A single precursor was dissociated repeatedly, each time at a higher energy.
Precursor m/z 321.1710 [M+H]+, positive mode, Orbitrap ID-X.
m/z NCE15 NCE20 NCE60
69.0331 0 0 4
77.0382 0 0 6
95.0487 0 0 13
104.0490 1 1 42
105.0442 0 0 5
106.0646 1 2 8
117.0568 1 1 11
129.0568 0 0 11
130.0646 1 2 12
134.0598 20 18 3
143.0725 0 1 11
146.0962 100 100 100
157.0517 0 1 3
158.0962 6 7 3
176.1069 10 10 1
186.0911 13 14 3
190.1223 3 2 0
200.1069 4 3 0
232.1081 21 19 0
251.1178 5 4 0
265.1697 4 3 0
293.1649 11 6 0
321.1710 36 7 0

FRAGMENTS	134.0598 C8H8NO+; 117.0568 C8H7N+; 104.0490 C7H6N+
FORMULA	C19H20N4O
NAME	N-methyl-N,1-diphenyl-5-propyl-1H-1,2,3-triazole-4-carboxamide
SMILES	C(=O)(c1nnn(-c2ccccc2)c1CCC)N(C)c1ccccc1
